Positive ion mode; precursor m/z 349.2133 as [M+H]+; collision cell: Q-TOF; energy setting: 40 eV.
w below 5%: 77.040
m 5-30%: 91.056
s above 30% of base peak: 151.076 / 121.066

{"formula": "C19H28N2O4", "smiles": "C1(OC)CC(C(=O)N2CCCC2)N(Cc2ccc(OC)cc2OC)C1"}
